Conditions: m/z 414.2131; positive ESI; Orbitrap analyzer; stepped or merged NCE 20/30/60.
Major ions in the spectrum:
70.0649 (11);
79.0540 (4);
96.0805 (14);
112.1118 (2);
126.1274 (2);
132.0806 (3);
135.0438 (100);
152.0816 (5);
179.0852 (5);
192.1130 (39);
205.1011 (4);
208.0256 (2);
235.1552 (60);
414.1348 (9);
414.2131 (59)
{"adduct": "[M+H]+", "neutral_mass": "413.2063", "precursor_ion": "C21H28N5O4+", "fragments": "235.1552 C12H19N4O+, 192.1130 C10H14N3O+, 135.0438 C8H7O2+", "diagnostic_ions": "135.0438 = methylenedioxybenzyl or methoxybenzoyl", "formula": "C21H27N5O4", "rdbe": "11", "groups": "amide, tertiary amine, benzene ring, piperidine", "smiles": "Cn1nc(C2CCN(CC(=O)NCc3ccc4c(c3)OCO4)CC2)n(C2CC2)c1=O"}
